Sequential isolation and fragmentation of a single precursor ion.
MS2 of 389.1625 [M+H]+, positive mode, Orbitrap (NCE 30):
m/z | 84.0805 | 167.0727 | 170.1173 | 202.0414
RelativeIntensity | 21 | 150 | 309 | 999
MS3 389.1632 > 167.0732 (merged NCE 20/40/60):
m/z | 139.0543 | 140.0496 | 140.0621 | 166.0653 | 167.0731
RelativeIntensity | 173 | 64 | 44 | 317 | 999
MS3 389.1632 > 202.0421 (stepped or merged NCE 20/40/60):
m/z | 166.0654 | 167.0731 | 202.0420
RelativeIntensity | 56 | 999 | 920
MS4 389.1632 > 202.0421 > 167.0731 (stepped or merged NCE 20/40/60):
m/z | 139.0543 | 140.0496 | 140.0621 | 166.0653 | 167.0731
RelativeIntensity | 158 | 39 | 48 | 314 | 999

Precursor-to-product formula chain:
C21H26ClN2O3+ -(C9H17ClNO3)-> C12H9N+
C21H26ClN2O3+ -(C9H17NO3)-> C12H9ClN+ -(Cl)-> C12H9N+
Candidate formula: C21H25ClN2O3
Compound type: Benzene and substituted derivatives / Benzylethers
Suggested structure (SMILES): C(CC(=O)O)CN1CCC(OC(c2ccc(Cl)cc2)c2ccccn2)CC1
Best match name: Bepotastine
